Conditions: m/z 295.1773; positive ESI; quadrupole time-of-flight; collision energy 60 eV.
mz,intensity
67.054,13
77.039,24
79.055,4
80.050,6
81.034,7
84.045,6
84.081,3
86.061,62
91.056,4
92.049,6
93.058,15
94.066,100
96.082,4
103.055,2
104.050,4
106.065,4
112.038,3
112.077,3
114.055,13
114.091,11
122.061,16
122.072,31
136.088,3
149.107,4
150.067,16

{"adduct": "[M+H]+", "neutral_mass": "294.1692", "candidate_formulas": "C14H22N4O3 (+2.8 ppm), C8H23N8O2P (+6.3 ppm), C14H22F4N2 (-6.4 ppm), C14H25ClF2N2 (+8.8 ppm); 14 CHNOPSFCl formulas within 10 ppm", "formula": "C14H22N4O3", "smiles": "O1CCN(C(=O)C2CCCc3[nH]nnc32)C(CCOC)C1"}
